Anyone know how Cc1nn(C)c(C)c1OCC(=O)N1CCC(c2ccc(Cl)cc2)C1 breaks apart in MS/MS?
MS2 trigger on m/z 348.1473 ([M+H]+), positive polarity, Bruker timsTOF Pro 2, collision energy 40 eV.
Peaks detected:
109.0766/31
125.0716/82
129.0705/25
130.0780/29
138.0235/28
153.0348/23
165.0472/100
194.0738/25
